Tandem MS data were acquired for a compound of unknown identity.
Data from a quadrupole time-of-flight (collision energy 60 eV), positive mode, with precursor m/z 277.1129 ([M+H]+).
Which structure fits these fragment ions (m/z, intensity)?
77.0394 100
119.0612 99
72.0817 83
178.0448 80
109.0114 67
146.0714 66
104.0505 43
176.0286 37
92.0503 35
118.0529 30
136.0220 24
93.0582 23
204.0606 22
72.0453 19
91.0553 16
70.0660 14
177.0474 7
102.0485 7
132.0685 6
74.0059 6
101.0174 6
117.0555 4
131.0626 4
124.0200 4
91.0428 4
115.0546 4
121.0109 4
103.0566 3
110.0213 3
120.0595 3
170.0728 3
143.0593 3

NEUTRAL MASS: 276.1045
PRECURSOR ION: C13H17N4OS+
FRAGMENTS: 178.0448 C8H8N3S+, 176.0286 C8H6N3S+, 146.0714 C8H8N3+, 77.0394 C6H5+, 72.0817 C4H10N+
DIAGNOSTIC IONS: 77.0394 = phenyl
FORMULA: C13H16N4OS
RDBE: 8
GROUPS: amide, thioether, benzene ring
SMILES: CC(Sc1ncn(-c2ccccc2)n1)C(=O)N(C)C
